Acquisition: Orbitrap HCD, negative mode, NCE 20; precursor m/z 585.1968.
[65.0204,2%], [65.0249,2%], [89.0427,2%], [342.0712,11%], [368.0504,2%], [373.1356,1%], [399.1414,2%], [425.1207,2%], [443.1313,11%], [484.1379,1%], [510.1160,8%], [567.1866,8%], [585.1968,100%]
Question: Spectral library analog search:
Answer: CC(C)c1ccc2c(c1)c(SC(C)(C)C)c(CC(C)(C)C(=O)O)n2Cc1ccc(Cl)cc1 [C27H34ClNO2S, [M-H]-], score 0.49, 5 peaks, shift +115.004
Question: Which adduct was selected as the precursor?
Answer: [M-H]-
Question: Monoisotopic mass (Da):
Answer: 586.2057
Question: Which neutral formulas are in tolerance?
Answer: C18H33F6N8O3PS (+0.4 ppm), C28H40Cl2N2O5S (+1.0 ppm), C17H38ClF2N8O6PS (+2.0 ppm), C34H35ClN2O3S (-2.8 ppm); 349 CHNOPSFCl formulas within 5 ppm
Question: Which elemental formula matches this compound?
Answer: C34H35ClN2O3S
Question: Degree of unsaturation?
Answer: 18
Question: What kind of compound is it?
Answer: Organoheterocyclic compounds / Quinolines and derivatives
Question: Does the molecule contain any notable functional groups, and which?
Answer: carboxylic acid, thioether, benzene ring, pyridine, indole, aryl chloride
Question: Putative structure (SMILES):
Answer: CC(C)(C)Sc1c(CC(C)(C)C(=O)O)n(Cc2ccc(Cl)cc2)c2ccc(OCc3ccc4ccccc4n3)cc12
Question: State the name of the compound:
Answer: Quiflapon
